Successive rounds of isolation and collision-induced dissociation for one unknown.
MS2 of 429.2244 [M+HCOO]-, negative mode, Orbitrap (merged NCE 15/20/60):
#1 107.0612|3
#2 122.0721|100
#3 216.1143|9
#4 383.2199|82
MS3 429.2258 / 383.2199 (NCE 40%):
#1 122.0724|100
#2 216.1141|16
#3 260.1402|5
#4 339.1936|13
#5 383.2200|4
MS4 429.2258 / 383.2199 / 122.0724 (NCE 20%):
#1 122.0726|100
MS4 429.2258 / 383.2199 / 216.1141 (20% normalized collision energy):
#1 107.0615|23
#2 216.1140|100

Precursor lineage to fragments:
C21H29N6O4-, minus CH2O2 gives C20H27N6O2-, minus C14H19N3O2 gives C6H8N3-
C21H29N6O4-, minus CH2O2 gives C20H27N6O2-, minus C8H13N3O gives C12H14N3O-
1. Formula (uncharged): C20H28N6O2
2. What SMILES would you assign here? C1c2c(C(=O)N3CCC(n4nnc5c4CCCC5)CC3)n[nH]c2C(C)OC1C
